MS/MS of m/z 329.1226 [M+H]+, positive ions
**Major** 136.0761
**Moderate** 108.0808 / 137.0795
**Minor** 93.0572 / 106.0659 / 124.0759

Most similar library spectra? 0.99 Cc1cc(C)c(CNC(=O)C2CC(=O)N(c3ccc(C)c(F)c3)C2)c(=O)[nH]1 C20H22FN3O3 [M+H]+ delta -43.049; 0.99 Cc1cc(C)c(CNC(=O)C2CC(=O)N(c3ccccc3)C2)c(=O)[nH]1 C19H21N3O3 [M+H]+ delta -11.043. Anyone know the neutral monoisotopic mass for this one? 328.1147. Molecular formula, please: C14H15F3N4O2. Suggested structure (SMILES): FC(F)(F)c1ccn(CC(=O)NCc2c(C)cc(C)[nH]c2=O)n1. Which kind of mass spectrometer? Bruker timsTOF Pro 2. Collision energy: 40 eV. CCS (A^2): 169.9.
